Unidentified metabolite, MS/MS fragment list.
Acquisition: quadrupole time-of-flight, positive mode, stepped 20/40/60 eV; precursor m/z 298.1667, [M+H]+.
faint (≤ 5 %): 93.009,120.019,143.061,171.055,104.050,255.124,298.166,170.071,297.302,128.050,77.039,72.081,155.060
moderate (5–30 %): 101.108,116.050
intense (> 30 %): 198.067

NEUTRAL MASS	297.1590
FORMULA	C16H19N5O
GROUPS	tertiary amine, urea, benzene ring, pyrimidine
SMILES	CN(C)C1CN(C(=O)Nc2cnc(-c3ccccc3)nc2)C1
